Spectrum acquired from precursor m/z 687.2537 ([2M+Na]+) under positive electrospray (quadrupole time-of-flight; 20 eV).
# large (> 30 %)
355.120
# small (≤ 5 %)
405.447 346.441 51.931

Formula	C16H20N4O2S
